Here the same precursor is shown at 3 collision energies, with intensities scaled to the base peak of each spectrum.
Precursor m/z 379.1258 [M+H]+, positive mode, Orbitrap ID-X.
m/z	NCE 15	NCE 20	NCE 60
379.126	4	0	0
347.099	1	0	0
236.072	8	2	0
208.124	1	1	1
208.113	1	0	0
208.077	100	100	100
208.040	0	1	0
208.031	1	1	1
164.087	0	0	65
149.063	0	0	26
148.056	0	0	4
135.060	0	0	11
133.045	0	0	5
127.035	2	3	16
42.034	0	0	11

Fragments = 208.077 C11H11FNO2+; 164.087 C10H11FN+; 149.063 C9H8FN+; 135.060 C9H8F+; 127.035 C7H5F2+; 42.034 C2H4N+
Formula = C19H17F3N2O3
Smiles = COC(=O)N1CCc2ccc(F)cc2C1C(=O)NCc1c(F)cccc1F
